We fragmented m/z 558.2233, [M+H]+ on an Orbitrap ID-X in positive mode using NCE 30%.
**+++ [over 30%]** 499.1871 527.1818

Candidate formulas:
C26H32ClN7O5 (+1.2 ppm), C21H40N3O10PS (-2.1 ppm), C16H39Cl2FN9O5P (-2.3 ppm), C21H32FN9O6S (-3.6 ppm); 228 CHNOPSFCl formulas within 5 ppm
Empirical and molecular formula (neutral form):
C26H32ClN7O5
For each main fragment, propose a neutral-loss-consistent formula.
527.1818 C25H28ClN6O5+; 499.1871 C24H28ClN6O4+
Proposed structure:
COc1cc(Nc2nc(N3CCC(C(=O)N(C)C)CC3)ncc2Cl)cc2cc(OCC(=O)NC)c(=O)n(C)c12
